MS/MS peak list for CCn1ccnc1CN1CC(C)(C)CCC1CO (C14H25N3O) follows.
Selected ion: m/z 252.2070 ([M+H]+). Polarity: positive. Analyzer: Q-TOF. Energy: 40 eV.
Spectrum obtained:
(156.139,100)[C9H18NO+] (109.076,43)[C6H9N2+]
(97.076,22)[C5H9N2+] (81.045,14)[C4H5N2+]
(88.076,10)[C4H10NO+] (112.112,7)[C7H14N+]
(95.086,5)[C7H11+] (126.128,3)[C8H16N+]
